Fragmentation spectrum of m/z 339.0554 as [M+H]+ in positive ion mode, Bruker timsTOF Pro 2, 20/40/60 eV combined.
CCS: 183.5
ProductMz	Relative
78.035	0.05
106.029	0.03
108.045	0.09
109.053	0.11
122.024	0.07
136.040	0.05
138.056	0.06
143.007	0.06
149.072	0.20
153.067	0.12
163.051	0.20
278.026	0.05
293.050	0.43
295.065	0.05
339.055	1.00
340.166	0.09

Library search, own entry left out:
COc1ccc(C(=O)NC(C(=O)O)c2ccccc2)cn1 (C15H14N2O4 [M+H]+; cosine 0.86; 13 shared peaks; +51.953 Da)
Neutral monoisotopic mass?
338.0470
Deduce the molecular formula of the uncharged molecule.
C15H12ClFN2O4
Major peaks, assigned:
293.050 C14H11ClFN2O2+; 278.026 C13H8ClFN2O2+; 163.051 C8H7N2O2+; 143.007 C7H5ClF+; 108.045 C6H6NO+
RDB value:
10
Top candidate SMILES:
COc1ccc(C(=O)NC(C(=O)O)c2ccc(Cl)c(F)c2)cn1
